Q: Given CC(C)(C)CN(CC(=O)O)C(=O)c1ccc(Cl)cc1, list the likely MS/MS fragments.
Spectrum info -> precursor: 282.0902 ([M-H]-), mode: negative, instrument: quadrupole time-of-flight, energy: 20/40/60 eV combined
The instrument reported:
peak 111.0009 / 52 (C6H4Cl-)
peak 135.0003 / 5
peak 137.0155 / 2
peak 152.0265 / 2 (C8H7ClN-)
peak 153.0110 / 3 (C8H6ClO-)
peak 163.0182 / 3
peak 167.0141 / 21
peak 181.0302 / 4
peak 202.1236 / 36 (C13H16NO-)
peak 210.1052 / 6 (C12H17ClN-)
peak 220.0900 / 19 (C13H15ClN-)
peak 236.0846 / 16 (C13H15ClNO-)
peak 238.1008 / 58 (C13H17ClNO-)
peak 282.0910 / 100 (C14H17ClNO3-)
Ion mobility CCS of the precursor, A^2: 168.8
